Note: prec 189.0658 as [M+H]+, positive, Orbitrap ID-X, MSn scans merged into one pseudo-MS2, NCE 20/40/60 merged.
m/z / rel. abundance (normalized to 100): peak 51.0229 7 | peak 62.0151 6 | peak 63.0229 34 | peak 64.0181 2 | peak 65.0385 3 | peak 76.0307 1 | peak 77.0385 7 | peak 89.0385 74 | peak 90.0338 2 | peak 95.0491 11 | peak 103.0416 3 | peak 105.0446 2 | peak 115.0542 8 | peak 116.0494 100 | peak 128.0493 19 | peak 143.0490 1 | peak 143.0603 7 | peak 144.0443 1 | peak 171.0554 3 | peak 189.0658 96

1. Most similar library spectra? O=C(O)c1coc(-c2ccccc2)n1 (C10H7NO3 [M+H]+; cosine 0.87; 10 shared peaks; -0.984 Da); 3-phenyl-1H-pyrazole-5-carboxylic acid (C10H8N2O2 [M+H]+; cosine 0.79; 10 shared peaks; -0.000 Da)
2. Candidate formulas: C10H8N2O2 (-0.3 ppm), C7H12ClF3 (+3.0 ppm), C5H9ClN6 (+4.3 ppm)
3. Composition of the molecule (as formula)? C10H8N2O2
4. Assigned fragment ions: 143.0603 C9H7N2+; 128.0493 C9H6N+; 77.0385 C6H5+
5. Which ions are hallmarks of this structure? 77.0385 = phenyl
6. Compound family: Organoheterocyclic compounds / Azoles
7. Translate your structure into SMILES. O=C(O)c1cnc(-c2ccccc2)[nH]1
